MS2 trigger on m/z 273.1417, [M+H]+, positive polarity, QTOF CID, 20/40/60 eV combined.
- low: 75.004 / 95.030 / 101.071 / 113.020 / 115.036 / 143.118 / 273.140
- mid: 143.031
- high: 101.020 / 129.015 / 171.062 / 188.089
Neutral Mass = 272.1336
Candidate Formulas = C6H18F2N8S (+0.4 ppm), C10H19F3N2O3 (-1.3 ppm), C13H18F2N2O2 (+2.9 ppm), C8H21FN4O3S (+9.5 ppm); 18 CHNOPSFCl formulas within 10 ppm
Formula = C13H18F2N2O2
Fragments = 188.089 C9H12F2NO+, 129.015 C6H3F2O+, 101.020 C5H3F2+
Rdbe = 5
Groups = urea; benzene ring; aryl fluoride
Smiles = C(=O)(NC(C)C)NC(C)COc1ccc(F)cc1F
